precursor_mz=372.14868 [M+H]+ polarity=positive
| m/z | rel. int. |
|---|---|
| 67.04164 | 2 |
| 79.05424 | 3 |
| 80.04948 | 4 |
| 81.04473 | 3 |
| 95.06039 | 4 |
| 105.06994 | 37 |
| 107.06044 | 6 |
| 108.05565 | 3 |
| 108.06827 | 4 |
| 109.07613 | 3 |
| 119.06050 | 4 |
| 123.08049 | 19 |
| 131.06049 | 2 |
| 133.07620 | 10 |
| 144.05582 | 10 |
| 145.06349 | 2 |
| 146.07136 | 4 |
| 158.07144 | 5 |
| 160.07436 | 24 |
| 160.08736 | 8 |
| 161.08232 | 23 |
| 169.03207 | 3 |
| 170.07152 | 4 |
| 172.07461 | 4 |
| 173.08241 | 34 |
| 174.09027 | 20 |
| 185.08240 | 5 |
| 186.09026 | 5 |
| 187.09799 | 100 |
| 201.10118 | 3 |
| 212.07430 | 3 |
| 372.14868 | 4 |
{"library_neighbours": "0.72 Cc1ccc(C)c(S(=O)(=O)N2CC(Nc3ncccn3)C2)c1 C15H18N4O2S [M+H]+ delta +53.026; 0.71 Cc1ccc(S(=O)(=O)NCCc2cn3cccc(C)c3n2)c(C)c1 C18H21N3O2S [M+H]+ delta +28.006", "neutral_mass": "371.1416", "candidate_formulas": "C18H21N5O2S (-0.5 ppm), C11H24ClFN7O2P (+3.3 ppm), C13H16F3N9O (-4.3 ppm), C16H28Cl2FNO3 (-4.4 ppm), C16H26N3O3PS (-5.0 ppm); 38 CHNOPSFCl formulas within 5 ppm", "formula": "C18H21N5O2S", "precursor_ion": "C18H22N5O2S+", "fragments": "187.09799 C10H11N4+, 173.08241 C9H9N4+, 161.08232 C8H9N4+, 160.07436 C8H8N4+, 105.06994 C8H9+", "smiles": "Cc1ccc(C)c(S(=O)(=O)NCCNc2ccc(-n3cccc3)nn2)c1", "instrument": "Orbitrap ID-X", "collision_energy": "45% (normalized)"}
